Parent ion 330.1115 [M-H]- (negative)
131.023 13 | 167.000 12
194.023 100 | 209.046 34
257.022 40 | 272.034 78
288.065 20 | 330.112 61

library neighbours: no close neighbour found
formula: C16H18ClN5O
groups: methoxy; benzene ring; imidazole; pyrimidine; aryl chloride
smiles: COc1ccc(CNc2nc(Cl)nc3c2ncn3C(C)C)cc1
instrument: Orbitrap ID-X
collision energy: 45% (normalized)
